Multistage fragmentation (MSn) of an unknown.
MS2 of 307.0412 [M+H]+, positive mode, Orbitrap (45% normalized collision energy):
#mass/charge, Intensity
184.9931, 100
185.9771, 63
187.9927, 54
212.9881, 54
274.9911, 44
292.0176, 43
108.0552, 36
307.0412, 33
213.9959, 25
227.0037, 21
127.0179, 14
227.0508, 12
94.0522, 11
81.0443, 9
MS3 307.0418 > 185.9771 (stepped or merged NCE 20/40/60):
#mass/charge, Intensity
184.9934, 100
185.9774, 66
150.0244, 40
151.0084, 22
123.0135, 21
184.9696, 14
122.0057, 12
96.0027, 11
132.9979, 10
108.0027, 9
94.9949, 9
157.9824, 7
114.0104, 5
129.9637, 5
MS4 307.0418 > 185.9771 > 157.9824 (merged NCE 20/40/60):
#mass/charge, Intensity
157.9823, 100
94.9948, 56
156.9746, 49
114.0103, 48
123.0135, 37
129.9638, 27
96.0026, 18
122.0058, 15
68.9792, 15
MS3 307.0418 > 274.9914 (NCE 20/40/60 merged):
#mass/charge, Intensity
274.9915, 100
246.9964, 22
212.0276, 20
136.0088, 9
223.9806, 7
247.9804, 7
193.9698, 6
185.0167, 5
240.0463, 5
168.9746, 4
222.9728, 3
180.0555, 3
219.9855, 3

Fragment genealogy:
C13H12ClN4OS+ -(C6H7N3)-> C7H5ClNOS+ -(CO)-> C6H5ClNS+
C13H12ClN4OS+ -(CH6N)-> C12H6ClN3OS+
Formula	C13H11ClN4OS
Name	7-chloro-4-methoxy-N-[(pyrimidin-2-yl)methyl]-1,3-benzothiazol-2-amine
Smiles	COc1ccc(Cl)c2sc(NCc3ncccn3)nc12
